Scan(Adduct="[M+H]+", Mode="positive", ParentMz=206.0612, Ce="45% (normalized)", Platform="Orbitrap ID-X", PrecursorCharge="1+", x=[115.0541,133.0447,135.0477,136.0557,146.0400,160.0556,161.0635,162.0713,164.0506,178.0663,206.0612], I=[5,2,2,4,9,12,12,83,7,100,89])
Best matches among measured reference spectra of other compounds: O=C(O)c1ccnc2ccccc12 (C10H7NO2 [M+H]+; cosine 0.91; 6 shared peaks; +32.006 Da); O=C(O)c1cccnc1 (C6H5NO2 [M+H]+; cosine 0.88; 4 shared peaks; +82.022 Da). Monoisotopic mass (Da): 205.0539. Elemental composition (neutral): C11H8FNO2. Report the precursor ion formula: C11H9FNO2+. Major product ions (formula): 178.0663 C10H9FNO+; 162.0713 C10H9FN+; 161.0635 C10H8FN+. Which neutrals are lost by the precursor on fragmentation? CO (carbon monoxide) to 178.0663; CO2 (carbon dioxide) to 162.0713. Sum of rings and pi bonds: 8. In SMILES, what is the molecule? Cc1cc(C(=O)O)c2ccc(F)cc2n1.
